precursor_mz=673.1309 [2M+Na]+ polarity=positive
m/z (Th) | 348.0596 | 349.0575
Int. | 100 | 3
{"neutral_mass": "325.0697", "formula": "C14H13F2N3O2S", "instrument": "Bruker timsTOF Pro 2", "collision_energy": "20 eV"}
